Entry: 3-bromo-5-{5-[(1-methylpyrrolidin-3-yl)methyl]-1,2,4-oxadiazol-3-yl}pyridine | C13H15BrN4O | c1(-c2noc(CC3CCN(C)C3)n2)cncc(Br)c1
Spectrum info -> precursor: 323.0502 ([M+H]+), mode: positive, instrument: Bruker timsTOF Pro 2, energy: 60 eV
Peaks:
S (above 30% of base peak): m/z 82.0659 [C5H8N+], 83.0733 [C5H9N+]
M (5-30%): m/z 119.0482, 96.0816 [C6H10N+], 197.9662 [C6H5BrN3+], 155.9450 [C5H3BrN+], 67.0428 [C4H5N+], 80.0501 [C5H6N+], 126.0915
W (below 5%): m/z 108.0815, 98.0970 [C6H12N+], 81.0574 [C5H7N+]
CCS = 176.8
